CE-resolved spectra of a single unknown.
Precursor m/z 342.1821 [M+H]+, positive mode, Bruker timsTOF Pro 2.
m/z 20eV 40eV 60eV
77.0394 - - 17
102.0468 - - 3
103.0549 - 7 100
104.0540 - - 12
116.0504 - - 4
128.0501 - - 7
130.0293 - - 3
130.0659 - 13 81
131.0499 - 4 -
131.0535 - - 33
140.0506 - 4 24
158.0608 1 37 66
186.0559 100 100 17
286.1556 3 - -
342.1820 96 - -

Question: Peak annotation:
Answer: 186.0559 C11H8NO2+, 158.0608 C10H8NO+, 140.0506 C10H6N+, 130.0659 C9H8N+, 77.0394 C6H5+
Question: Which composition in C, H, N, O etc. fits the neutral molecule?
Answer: C19H23N3O3
Question: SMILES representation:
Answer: N(C(=O)CC)C1CCCN(C(=O)c2ccc(-c3ccco3)nc2C)C1
Question: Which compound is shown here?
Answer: N-{1-[6-(furan-2-yl)-2-methylpyridine-3-carbonyl]piperidin-3-yl}propanamide
